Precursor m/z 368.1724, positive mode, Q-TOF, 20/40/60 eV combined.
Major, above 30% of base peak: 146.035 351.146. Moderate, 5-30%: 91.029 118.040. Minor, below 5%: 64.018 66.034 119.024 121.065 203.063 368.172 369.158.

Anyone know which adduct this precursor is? [M+H]+. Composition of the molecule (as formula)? C19H21N5O3. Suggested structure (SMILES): COc1ccc(CC(C)CNC(=O)c2ccnc3c(C(N)=O)cnn23)cc1.
